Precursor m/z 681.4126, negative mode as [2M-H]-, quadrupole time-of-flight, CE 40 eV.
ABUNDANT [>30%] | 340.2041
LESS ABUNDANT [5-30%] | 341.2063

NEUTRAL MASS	341.2103
FORMULA	C20H27N3O2
FRAGMENTS	340.2041 C20H26N3O2-
